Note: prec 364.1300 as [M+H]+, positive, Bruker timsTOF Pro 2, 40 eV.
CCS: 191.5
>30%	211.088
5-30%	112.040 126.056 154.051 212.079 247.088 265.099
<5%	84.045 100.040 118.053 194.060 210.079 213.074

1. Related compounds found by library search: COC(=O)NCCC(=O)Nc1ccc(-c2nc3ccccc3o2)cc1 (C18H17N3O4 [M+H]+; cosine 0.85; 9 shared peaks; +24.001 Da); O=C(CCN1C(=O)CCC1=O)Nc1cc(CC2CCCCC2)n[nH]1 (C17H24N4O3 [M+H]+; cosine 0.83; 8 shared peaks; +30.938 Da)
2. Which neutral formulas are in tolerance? C20H17N3O4 (+2.3 ppm), C15H26ClN3OS2 (+5.9 ppm), C20H18ClN5 (-6.5 ppm), C14H22ClN3O6 (+8.3 ppm); 95 CHNOPSFCl formulas within 10 ppm
3. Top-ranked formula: C20H17N3O4
4. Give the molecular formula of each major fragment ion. 265.099 C16H13N2O2+, 247.088 C16H11N2O+, 211.088 C13H11N2O+, 154.051 C7H8NO3+, 126.056 C6H8NO2+, 112.040 C5H6NO2+, 84.045 C4H6NO+
5. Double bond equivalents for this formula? 14
6. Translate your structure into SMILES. C1(=O)CCC(=O)N1CCC(=O)Nc1ccc(-c2nc3ccccc3o2)cc1
